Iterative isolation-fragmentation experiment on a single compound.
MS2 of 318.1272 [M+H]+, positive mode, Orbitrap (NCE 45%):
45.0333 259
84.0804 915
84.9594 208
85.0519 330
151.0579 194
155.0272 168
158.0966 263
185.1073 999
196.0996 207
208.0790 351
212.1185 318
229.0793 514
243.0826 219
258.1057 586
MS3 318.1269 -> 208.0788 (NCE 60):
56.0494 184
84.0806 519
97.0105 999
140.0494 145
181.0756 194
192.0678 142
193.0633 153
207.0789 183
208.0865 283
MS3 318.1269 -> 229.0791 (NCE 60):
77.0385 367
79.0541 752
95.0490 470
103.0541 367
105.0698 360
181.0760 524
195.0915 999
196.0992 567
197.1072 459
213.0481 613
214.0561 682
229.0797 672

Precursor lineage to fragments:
C16H20N3O2S+ -(C3H7NO2)-> C13H13N2S+
formula	C16H19N3O2S
smiles	COCC(=O)Nc1c2c(nn1-c1ccc(C)cc1C)CSC2
